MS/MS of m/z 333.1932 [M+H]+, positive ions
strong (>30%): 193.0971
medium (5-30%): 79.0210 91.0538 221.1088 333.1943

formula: C17H24N4O3
groups: amide, lactam, pyrrolidine
smiles: O=C1CC2(CCN(C(=O)CCc3nnc(C4CCCC4)o3)C2)CN1
instrument: Orbitrap ID-X
collision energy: NCE 30%
